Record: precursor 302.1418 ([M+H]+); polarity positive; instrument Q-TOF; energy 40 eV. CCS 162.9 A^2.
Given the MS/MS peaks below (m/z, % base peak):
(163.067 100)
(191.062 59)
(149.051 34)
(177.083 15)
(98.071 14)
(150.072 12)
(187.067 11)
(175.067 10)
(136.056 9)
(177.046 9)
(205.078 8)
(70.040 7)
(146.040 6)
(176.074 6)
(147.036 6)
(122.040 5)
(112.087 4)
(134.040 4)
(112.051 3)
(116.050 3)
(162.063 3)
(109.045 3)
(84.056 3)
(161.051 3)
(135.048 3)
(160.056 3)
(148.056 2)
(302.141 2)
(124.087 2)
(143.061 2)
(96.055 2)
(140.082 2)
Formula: C15H16FN5O
Groups: aniline nitrogen, nitrile, benzene ring, morpholine, aryl fluoride
Smiles: CCn1cnnc1C1CN(c2cccc(F)c2C#N)CCO1
